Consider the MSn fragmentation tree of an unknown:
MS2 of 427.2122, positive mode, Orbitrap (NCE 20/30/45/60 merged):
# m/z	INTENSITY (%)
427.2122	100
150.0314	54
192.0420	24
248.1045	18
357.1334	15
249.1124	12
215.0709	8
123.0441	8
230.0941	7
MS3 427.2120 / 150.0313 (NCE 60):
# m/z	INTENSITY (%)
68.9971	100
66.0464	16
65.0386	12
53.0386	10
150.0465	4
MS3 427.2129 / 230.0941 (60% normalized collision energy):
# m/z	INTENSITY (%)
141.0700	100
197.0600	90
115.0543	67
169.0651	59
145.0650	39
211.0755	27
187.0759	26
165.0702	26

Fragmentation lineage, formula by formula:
C25H31O6+, minus C17H25O3 gives C8H6O3+
C25H31O6+, minus C11H17O3 gives C14H14O3+
Adduct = [M+H]+
Formula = C25H30O6
Class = Isocoumarins and derivatives
Smiles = C(C)CCCc1cc(O)cc(O)c1Oc1cc(O)cc2cc(CCCCC)oc(=O)c12
